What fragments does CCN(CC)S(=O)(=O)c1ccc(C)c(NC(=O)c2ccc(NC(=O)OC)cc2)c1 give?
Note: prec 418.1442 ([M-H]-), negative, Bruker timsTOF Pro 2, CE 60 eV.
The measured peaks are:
104.0504 0.36, 105.0347 0.24, 118.0295 0.15, 131.0380 0.18, 210.0924 0.14, 223.0884 0.17, 224.0948 0.17, 232.0645 0.28, 238.0882 0.37, 250.0754 1.00, 264.0913 0.17
Collision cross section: 208.9
